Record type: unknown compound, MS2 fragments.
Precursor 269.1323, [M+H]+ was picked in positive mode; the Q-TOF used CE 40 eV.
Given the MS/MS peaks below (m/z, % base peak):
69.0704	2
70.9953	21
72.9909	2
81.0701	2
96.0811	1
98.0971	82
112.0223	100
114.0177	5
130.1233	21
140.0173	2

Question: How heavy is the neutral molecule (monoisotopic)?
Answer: 268.1245
Question: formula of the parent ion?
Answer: C13H21N2O2S+
Question: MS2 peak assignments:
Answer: 130.1233 C7H16NO+, 112.0223 C5H6NS+, 98.0971 C6H12N+
Question: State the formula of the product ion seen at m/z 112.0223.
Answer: C5H6NS+
Question: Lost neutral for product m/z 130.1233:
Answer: C6H5NOS
Question: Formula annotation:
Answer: C13H20N2O2S
Question: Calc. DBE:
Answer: 5
Question: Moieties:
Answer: amide, methoxy, piperidine, thiazole
Question: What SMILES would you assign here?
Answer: COCC1CCN(C(=O)Cc2csc(C)n2)CC1
